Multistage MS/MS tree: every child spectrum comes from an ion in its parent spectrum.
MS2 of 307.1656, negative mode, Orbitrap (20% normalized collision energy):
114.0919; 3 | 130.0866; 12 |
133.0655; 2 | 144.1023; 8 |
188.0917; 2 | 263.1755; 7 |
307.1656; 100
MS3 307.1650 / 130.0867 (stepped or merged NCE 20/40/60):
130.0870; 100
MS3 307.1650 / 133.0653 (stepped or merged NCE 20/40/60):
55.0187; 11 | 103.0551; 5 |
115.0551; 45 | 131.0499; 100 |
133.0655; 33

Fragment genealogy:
C16H23N2O4-, minus C10H11NO2 gives C6H12NO2-
C16H23N2O4-, minus C7H14N2O3 gives C9H9O-
{"adduct": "[M-H]-", "formula": "C16H24N2O4", "smiles": "CC(C)CC(NC(=O)C(O)C(N)Cc1ccccc1)C(=O)O", "name": "Bestatin", "main_genus": "Streptomyces"}
